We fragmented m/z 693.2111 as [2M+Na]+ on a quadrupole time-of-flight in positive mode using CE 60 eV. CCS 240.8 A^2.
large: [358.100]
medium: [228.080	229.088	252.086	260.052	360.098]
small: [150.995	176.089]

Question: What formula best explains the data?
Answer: C16H18FN3O2S
Question: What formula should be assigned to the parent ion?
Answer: C32H36F2N6NaO4S2+
Question: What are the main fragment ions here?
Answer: 228.080 C12H12FNNaO+
Question: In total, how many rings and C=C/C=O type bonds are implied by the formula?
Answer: 9
Question: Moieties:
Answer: lactam; thioether; benzene ring; aryl fluoride
Question: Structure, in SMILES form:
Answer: Cc1nc(CSC2CCCN(c3ccc(F)cc3C)C2=O)no1
